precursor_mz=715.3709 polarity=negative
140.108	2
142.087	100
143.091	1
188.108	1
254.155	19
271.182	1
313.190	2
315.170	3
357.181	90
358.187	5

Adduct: [2M-H]-
Neutral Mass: 358.1893
Formula: C20H26N2O4
Fragments: 357.181 C20H25N2O4-; 254.155 C17H20NO-; 142.087 C7H12NO2-
Groups: carboxylic acid; amide; benzene ring
Smiles: CC(=O)N1CCc2ccccc2C1CC(=O)NC1(C(=O)O)CCCCC1
Instrument: Bruker timsTOF Pro 2
Collision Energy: 60 eV
Ccs: 267.7
